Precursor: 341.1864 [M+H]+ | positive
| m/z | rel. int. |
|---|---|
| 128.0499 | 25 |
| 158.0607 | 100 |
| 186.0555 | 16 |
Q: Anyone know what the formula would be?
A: C20H24N2O3
Q: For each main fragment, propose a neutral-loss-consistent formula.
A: 186.0555 C11H8NO2+, 158.0607 C10H8NO+, 128.0499 C9H6N+
Q: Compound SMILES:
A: c1cn(CC(=O)N2CCC3(CC(OCC)C3)C2)c(=O)c2ccccc12
Q: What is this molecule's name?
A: 2-(2-{2-ethoxy-6-azaspiro[3.4]octan-6-yl}-2-oxoethyl)-1,2-dihydroisoquinolin-1-one
Q: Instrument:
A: Bruker timsTOF Pro 2
Q: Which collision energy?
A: 40 eV
Q: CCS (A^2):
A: 184.8
